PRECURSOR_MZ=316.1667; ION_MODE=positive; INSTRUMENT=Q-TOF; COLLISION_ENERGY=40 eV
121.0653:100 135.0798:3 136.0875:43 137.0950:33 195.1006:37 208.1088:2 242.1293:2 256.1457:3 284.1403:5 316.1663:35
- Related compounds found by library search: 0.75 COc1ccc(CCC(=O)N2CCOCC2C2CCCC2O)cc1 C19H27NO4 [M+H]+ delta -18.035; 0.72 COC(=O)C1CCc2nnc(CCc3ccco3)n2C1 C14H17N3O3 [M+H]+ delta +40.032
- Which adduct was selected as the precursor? [M+H]+
- So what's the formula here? C17H21N3O3
- Fragment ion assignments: 137.0950 C9H13O+, 136.0875 C7H10N3+, 121.0653 C8H9O+
- Which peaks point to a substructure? 121.0653 = methoxybenzyl
- Proposed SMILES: COC(=O)C1CCc2nnc(CCc3ccc(OC)cc3)n2C1
